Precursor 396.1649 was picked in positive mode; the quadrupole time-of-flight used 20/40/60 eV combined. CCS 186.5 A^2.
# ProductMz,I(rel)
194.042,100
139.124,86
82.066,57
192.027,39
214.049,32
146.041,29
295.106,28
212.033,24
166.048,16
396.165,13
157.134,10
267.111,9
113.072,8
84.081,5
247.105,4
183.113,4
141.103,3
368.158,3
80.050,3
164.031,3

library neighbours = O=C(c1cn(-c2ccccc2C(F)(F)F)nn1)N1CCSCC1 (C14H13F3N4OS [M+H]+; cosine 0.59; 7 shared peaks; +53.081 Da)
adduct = [M+H]+
formula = C18H20F3N5O2
fragments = 183.113 C9H15N2O2+, 157.134 C8H17N2O+, 139.124 C8H15N2+, 84.081 C5H10N+, 82.066 C5H8N+
diagnostic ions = 84.081 = tetrahydropyridinium (piperidine type)
groups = amide, benzene ring, piperidine, trifluoromethyl
smiles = CC(=O)N(C)C1CCN(C(=O)c2cn(-c3ccccc3C(F)(F)F)nn2)CC1
name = N-methyl-N-(1-{1-[2-(trifluoromethyl)phenyl]-1H-1,2,3-triazole-4-carbonyl}piperidin-4-yl)acetamide
